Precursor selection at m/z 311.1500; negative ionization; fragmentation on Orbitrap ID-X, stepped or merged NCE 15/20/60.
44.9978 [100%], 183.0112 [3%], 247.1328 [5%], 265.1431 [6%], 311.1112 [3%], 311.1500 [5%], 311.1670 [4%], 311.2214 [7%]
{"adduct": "[M+HCOO]-", "formula": "C15H22O4", "fragments": "265.1431 C15H21O4-; 247.1328 C15H19O3-; 44.9978 CHO2-", "neutral_losses": "CH2O2 (formic acid from the adduct) to 265.1431", "class": "Lipids and lipid-like molecules > Prenol lipids > Terpene lactones", "smiles": "CC1=C2CC3C(CCC3(C)O)C(C)(O)CC2OC1=O", "name": "Zedoalactone c", "reported_from": "Curcuma zedoaria, Curcuma phaeocaulis, Curcuma aeruginosa"}
